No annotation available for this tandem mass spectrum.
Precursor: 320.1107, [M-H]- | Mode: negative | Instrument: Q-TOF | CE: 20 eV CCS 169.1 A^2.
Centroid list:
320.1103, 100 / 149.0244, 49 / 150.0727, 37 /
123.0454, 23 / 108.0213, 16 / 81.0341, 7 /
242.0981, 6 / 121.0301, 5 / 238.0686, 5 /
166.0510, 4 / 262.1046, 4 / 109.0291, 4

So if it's [M-H]-, the molecule itself is 320.1107 + 1.0073 = 321.1180 Da.
47 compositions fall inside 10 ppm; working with C17H17F2NO3 (+1.0 ppm; RDBE 9).
Proposed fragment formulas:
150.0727 C9H9FN-, loss of C8H7FO3
149.0244 C8H5O3-, loss of C9H11F2N
123.0454 C7H7O2-, loss of C10H9F2NO
108.0213 C6H4O2-, loss of C11H12F2NO
81.0341 C5H5O-, loss of C12H11F2NO2
Result: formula C17H17F2NO3, SMILES CC(CNC(=O)COc1ccccc1O)c1ccc(F)cc1F
